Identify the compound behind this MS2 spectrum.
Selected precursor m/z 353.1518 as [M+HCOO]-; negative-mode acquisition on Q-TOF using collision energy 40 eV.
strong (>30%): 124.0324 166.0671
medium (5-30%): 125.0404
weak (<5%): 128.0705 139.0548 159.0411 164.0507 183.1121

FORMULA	C16H21FN2O3
SMILES	c1c(F)ccc2c1OCCN(C(=O)NC1COCC1(C)C)C2
